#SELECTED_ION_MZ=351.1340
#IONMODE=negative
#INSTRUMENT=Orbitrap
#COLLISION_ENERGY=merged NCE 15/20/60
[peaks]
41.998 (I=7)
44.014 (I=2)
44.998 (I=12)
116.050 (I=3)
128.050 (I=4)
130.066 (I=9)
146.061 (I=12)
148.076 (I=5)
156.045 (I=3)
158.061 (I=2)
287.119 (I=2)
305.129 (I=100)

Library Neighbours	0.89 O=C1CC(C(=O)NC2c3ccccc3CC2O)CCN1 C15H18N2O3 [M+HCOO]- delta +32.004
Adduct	[M+HCOO]-
Candidate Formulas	C8H20F2N4O6 (+2.3 ppm), C12H23FN4S2 (+3.2 ppm), C19H18N2O2 (-3.4 ppm), C13H23ClN2O4 (+3.8 ppm); 16 CHNOPSFCl formulas within 5 ppm
Formula	C19H18N2O2
Diagnostic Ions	41.998 = cyanate
Groups	amide, alcohol, benzene ring, indole
Smiles	c1(CC(=O)NC2c3ccccc3CC2O)c[nH]c2ccccc12
